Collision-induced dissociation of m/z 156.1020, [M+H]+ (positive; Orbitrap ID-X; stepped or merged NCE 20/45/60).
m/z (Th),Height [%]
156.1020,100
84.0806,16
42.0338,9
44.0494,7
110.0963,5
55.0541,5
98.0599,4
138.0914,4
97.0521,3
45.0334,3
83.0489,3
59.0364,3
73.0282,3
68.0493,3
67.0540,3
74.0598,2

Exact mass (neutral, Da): 155.0946
Identify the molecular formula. C8H13NO2
Which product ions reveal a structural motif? 84.0806 = tetrahydropyridinium (piperidine type)
Biosynthetic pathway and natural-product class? Alkaloids > Ornithine alkaloids
Translate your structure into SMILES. CN1C2CC(O)CC1C1OC12
What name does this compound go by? Scopine
Primary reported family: Solanaceae
